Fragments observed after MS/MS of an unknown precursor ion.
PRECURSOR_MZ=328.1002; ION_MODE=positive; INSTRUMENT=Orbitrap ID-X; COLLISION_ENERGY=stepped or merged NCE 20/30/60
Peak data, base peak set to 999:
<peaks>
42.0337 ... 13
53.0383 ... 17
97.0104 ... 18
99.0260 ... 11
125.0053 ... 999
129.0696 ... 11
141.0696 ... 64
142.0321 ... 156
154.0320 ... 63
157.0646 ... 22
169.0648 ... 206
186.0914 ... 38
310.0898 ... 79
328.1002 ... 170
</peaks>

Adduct [M+H]+ -> M = 328.1002 - 1.0073 = 327.0929 Da
32 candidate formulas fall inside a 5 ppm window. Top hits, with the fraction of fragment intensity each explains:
C18H17NO3S 0.0 ppm, 100%
C9H19FN5O3PS -0.3 ppm, 100%
C10H19ClFN5O2S -0.9 ppm, 99%
C8H15F2N7O3S +1.2 ppm, 100%
Coverage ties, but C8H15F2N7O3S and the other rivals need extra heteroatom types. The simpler C18H17NO3S is right (0.0 ppm; RDBE 11).
Fragment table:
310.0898 C18H16NO2S+, loss of water (H2O)
186.0914 C12H12NO+, loss of C6H6O2S
169.0648 C12H9O+, loss of C6H9NO2S
154.0320 C7H8NOS+, loss of C11H10O2
142.0321 C6H8NOS+, loss of C12H10O2
141.0696 C11H9+, loss of C7H9NO3S
125.0053 C6H5OS+, loss of C12H13NO2
Structure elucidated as Cc1csc(C(=O)N2CCC3(CC2)OC(=O)c2ccccc23)c1; its formula is C18H17NO3S.
